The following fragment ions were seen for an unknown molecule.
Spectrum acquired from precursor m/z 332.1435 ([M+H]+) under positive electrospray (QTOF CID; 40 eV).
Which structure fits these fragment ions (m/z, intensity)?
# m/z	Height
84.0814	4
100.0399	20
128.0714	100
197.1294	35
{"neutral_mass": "331.1354", "fragments": "197.1294 C10H17N2O2+, 128.0714 C6H10NO2+, 100.0399 C4H6NO2+, 84.0814 C5H10N+", "formula": "C17H21N3O2S", "smiles": "O=C1OCCN1CCCN1CCCC1c1nc2ccccc2s1"}
